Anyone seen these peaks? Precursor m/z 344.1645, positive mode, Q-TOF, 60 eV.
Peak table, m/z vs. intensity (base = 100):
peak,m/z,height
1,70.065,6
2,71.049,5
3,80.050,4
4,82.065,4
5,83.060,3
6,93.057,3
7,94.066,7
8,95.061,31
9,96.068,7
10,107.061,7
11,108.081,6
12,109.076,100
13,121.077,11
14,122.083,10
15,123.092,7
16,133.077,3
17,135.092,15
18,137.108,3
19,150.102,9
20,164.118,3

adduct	[M+H]+
formula	C15H25N3O4S
smiles	Cn1nccc1C1CCCN(S(=O)(=O)CCOC2CCOC2)C1
